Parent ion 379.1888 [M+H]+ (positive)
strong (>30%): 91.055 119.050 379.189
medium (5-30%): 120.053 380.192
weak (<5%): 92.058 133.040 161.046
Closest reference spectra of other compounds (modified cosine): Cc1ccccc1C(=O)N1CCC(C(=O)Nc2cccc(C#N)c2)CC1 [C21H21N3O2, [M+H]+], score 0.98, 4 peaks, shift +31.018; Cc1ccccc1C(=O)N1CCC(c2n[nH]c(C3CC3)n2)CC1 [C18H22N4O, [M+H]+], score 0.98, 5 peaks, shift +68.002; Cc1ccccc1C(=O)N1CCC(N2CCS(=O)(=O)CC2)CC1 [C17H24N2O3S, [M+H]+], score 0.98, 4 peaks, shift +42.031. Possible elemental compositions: C17H23FN6O3 (-0.1 ppm), C11H29Cl2FN8O (-2.7 ppm), C20H22N6O2 (+2.9 ppm), C17H28F2N2O3S (+7.0 ppm), C11H29F2N6O2PS (+9.7 ppm); 81 CHNOPSFCl formulas within 10 ppm. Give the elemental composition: C20H22N6O2. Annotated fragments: 119.050 C8H7O+, 91.055 C7H7+. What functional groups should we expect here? amide, benzene ring, pyridine. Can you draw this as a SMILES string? Cc1cccc(C(=O)N2CCCN(C(=O)c3cnc4c(c3)nnn4C)CC2)c1. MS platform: Bruker timsTOF Pro 2. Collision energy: stepped 20/40/60 eV. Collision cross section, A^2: 193.2.
